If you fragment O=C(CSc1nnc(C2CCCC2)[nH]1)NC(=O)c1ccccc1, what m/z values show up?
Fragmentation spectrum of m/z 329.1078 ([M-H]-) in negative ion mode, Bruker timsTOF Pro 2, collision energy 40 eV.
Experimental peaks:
112.984;3
120.046;7 = C7H6NO-
136.088;3 = C7H10N3-
152.053;3 = C8H10NS-
167.051;6
168.060;23 = C7H10N3S-
180.060;100 = C8H10N3S-
208.055;76 = C9H10N3OS-
CCS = 180.1
